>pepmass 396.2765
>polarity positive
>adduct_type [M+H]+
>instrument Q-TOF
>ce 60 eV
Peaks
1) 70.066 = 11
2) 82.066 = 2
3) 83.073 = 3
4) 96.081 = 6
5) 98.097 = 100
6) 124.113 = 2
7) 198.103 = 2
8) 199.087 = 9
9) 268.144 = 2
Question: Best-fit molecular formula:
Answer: C23H33N5O
Question: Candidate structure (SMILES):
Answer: C1CC(N2CCC(NC(=O)c3cc(-c4ccc(C)c(C)c4)n[nH]3)CC2)CCN1C
